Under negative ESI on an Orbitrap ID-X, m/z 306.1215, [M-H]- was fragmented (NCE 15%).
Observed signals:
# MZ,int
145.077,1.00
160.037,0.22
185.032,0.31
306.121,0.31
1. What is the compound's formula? C16H16F3N3
2. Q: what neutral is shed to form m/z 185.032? C8H11N
3. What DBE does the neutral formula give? 9
4. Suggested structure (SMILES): c1(C)cc(C)cc(NC(N)=Nc2ccccc2C(F)(F)F)c1
5. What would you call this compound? 1A-116
